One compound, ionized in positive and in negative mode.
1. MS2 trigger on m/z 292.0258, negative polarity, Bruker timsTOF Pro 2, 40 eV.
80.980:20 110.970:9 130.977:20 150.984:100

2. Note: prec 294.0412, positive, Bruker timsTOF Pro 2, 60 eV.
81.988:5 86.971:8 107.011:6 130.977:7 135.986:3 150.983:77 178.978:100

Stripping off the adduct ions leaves 293.0331 from 292.0258 as [M-H]-, 293.0339 from 294.0412 as [M+H]+.
Formula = C11H10F3NO3S
Fragments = from the [M-H]- precursor, 150.984 C5H2F3S-; 130.977 C5HF2S-; 110.970 C5FS-; 80.980 C4HS-
Smiles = OC(=O)C1(CNC(=O)c2cscc2C(F)(F)F)CC1
